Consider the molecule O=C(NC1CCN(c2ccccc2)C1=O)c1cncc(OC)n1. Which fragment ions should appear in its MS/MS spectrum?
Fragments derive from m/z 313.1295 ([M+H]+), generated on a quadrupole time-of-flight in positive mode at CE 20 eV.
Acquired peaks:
m/z 106.0661 (10)[C7H8N+]  m/z 132.0453 (5)[C8H6NO+]  m/z 132.0817 (4)[C9H10N+]  m/z 160.0765 (100)[C10H10NO+]  m/z 267.1257 (4)[C15H15N4O+]  m/z 295.1195 (27)[C16H15N4O2+]  m/z 313.1299 (75)[C16H17N4O3+]
